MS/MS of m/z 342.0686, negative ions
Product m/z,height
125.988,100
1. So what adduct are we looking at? [M-H]-
2. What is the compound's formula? C14H18ClN3O3S
3. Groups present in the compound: phenol; sulfonamide; benzene ring; pyrazole; aryl chloride
4. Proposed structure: CCC(C)n1ncc(NS(=O)(=O)c2ccc(Cl)c(O)c2)c1C
5. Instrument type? Bruker timsTOF Pro 2
6. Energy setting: 60 eV
7. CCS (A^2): 171.5
